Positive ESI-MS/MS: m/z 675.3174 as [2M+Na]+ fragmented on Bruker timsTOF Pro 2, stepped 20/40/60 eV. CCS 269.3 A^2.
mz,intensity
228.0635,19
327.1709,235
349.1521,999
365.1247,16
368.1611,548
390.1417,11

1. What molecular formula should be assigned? C19H22N2O3
2. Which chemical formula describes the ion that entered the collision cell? C38H44N4NaO6+
3. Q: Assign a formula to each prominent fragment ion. 349.1521 C19H22N2NaO3+
4. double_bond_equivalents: 10
5. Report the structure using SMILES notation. Cc1ccoc1C(=O)Nc1ccc(C(=O)N2CCCCCC2)cc1
